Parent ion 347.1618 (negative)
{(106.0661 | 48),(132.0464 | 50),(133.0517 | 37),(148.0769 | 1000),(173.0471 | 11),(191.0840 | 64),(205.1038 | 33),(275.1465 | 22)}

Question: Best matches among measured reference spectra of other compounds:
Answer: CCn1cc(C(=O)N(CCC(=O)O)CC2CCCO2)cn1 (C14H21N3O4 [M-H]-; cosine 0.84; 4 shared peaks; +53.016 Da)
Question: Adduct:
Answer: [M-H]-
Question: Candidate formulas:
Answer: C18H24N2O5 (+1.6 ppm), C16H26F2N2O2S (+2.2 ppm), C13H28Cl2F2N4 (+9.1 ppm); 56 CHNOPSFCl formulas within 10 ppm
Question: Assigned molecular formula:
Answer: C18H24N2O5
Question: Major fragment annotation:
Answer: 191.0840 C10H11N2O2-, 148.0769 C9H10NO-, 132.0464 C8H6NO-
Question: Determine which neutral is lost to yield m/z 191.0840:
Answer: C8H12O3
Question: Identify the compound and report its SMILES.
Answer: CC(=O)NCc1ccc(C(=O)N(CCC(=O)O)CC2CCCO2)cc1
Question: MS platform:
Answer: Bruker timsTOF Pro 2
Question: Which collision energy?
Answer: 60 eV
Question: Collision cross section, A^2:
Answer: 184.3
